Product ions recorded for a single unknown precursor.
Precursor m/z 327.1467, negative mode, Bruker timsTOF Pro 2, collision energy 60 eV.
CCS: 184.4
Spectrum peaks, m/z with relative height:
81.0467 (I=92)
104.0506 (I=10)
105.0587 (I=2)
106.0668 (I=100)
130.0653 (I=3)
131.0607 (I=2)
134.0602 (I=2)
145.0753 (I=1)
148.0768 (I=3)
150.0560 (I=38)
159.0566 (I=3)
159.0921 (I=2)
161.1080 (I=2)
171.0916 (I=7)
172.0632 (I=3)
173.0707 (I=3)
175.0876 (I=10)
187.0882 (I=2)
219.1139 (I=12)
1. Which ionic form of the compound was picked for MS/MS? [M-H]-
2. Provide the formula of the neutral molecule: C17H20N4O3
3. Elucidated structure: N(C(=O)c1nc[nH]c1C)c1ccc(C)c(C(=O)N2CCOCC2)c1
